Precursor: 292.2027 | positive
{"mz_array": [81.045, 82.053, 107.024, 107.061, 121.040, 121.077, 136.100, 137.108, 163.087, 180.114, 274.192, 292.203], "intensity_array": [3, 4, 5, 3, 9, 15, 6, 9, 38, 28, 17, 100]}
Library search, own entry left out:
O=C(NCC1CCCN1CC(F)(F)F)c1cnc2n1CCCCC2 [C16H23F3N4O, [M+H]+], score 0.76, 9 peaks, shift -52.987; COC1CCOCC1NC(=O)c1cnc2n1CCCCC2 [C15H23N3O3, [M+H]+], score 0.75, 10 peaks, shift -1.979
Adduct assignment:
[M+H]+
Which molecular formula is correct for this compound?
C16H25N3O2
Annotated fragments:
274.192 C16H24N3O+; 180.114 C9H14N3O+; 163.087 C9H11N2O+
SMILES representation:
CC(C)(O)C(NC(=O)c1cnc2n1CCCCC2)C1CC1
MS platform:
Bruker timsTOF Pro 2
Energy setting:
stepped 20/40/60 eV
CCS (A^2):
174.1
